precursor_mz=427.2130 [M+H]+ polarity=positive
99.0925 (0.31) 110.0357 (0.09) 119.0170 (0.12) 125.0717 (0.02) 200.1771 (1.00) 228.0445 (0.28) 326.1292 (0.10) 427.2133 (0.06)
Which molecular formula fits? C18H30N6O4S. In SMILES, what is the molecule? CCN(CC)C(=O)CN1CCN(C(=O)Nc2ccnn2C2CCS(=O)(=O)C2)CC1. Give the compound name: 4-[(diethylcarbamoyl)methyl]-N-[1-(1,1-dioxo-1lambda6-thiolan-3-yl)-1H-pyrazol-5-yl]piperazine-1-carboxamide. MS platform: Bruker timsTOF Pro 2. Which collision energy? stepped 20/40/60 eV. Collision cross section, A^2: 199.8.
